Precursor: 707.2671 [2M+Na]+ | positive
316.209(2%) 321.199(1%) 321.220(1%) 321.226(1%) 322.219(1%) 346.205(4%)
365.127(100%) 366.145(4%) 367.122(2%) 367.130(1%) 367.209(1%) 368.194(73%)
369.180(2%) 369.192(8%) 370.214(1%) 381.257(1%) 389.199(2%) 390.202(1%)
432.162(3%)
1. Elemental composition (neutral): C19H19FN2O3
2. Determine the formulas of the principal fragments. 365.127 C19H19FN2NaO3+
3. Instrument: Bruker timsTOF Pro 2
4. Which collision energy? 20 eV
5. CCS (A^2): 269.8
